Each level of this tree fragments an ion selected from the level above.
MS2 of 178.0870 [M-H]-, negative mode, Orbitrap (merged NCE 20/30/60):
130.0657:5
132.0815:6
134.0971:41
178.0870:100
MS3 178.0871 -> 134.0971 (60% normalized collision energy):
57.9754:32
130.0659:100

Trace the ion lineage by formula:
C10H12NO2- -(CO2)-> C9H12N-
1. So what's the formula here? C10H13NO2
2. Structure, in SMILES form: Cc1cccc(C)c1NCC(=O)O
